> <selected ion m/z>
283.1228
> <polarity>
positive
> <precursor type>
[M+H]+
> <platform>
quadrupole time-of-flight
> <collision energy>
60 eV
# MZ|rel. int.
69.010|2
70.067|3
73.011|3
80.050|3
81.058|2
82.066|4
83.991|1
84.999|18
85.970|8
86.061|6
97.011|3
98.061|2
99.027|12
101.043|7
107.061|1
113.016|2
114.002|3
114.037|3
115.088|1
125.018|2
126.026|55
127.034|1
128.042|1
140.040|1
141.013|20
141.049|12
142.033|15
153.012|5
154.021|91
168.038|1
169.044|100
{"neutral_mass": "282.1150", "precursor_ion": "C12H19N4O2S+", "fragments": "169.044 C7H9N2OS+, 154.021 C6H6N2OS+, 153.012 C6H5N2OS+, 141.049 C6H9N2S+, 141.013 C5H5N2OS+, 126.026 C5H6N2S+, 86.061 C4H8NO+, 82.066 C5H8N+", "formula": "C12H18N4O2S", "rdbe": "6", "groups": "amide, urea, thiazole", "smiles": "CCc1nc(NC(=O)N2CC(C)(C(N)=O)C2)sc1C"}
